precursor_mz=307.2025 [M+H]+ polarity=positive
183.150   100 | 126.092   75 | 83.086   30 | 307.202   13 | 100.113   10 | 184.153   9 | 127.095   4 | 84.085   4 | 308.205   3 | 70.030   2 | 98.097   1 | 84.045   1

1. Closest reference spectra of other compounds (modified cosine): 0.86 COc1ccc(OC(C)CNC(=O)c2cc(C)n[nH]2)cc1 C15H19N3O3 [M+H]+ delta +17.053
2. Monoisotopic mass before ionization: 306.1943
3. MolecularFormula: C17H26N2O3
4. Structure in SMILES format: COc1cccc(OC(C)CNC(=O)N2C(C)CCC2C)c1
5. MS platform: Bruker timsTOF Pro 2
6. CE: stepped 20/40/60 eV
7. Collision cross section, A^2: 178.5
